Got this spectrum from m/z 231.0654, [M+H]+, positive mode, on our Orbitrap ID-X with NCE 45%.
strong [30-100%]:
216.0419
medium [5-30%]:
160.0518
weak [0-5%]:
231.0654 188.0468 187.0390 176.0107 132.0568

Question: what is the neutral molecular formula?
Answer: C13H10O4
Question: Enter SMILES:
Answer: c1c2occc2c(OC)c2c(=O)cc(C)oc12
Question: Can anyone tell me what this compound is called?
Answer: Visnagin
Question: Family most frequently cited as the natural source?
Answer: Apiaceae
